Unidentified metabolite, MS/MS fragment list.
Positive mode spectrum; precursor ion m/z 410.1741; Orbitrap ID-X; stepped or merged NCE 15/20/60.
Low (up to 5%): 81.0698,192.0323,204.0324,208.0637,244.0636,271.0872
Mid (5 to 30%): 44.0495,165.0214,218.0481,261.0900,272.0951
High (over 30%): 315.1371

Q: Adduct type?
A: [M+H]+
Q: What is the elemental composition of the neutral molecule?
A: C22H24ClN5O
Q: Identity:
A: Balovaptan
Q: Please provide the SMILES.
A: N1(C)Cc2cc(Cl)ccc2-n2c(nnc2C2CCC(Oc3ccccn3)CC2)C1
